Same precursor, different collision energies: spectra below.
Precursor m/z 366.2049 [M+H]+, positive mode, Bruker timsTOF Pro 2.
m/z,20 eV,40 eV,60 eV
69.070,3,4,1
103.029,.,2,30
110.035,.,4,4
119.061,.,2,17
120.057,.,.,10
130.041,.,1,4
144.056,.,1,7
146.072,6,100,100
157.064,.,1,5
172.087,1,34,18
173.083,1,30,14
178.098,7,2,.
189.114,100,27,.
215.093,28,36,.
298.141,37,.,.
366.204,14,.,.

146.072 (C8H8N3+) becomes the base peak at high energy, while 189.114 (C10H13N4+) holds that role at low energy.
{"formula": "C19H23N7O", "name": "4-(5-cyanopyridin-2-yl)-N-[1-(1-cyclopropylethyl)-1H-pyrazol-4-yl]piperazine-1-carboxamide", "smiles": "CC(C1CC1)n1cc(NC(=O)N2CCN(c3ccc(C#N)cn3)CC2)cn1"}
